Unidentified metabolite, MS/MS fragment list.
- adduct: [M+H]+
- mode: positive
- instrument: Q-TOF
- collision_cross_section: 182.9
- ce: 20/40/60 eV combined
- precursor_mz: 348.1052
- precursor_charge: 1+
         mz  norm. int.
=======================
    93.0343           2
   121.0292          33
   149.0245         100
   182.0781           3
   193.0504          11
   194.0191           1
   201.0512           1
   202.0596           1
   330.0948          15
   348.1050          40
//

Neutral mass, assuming [M+H]+: 348.1052 - 1.0073 = 347.0979 Da.
Tolerance 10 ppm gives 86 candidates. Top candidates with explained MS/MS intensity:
C13H13N7O5 +0.3 ppm, 100%
C9H17F3N5O4P +2.6 ppm, 100%
C18H15F2NO4 +2.9 ppm, 100%
C10H14FN7O6 -3.0 ppm, 100%
C14H14FN7OS +4.2 ppm, 100%
No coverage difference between C18H15F2NO4 and C13H13N7O5 was observed; formula = C18H15F2NO4 (+2.9 ppm, RDBE 11).
The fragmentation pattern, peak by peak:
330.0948 C18H14F2NO3+, loss of water (H2O)
193.0504 C10H9O4+, loss of C8H7F2N
182.0781 C10H10F2N+, loss of C8H6O4
Possible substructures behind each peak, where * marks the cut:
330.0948 *C(=O)c1cccc(C(=O)N2CCOC(c3ccc(F)c(F)c3)C2)c1
Formula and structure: C18H15F2NO4; O=C(O)c1cccc(C(=O)N2CCOC(c3ccc(F)c(F)c3)C2)c1
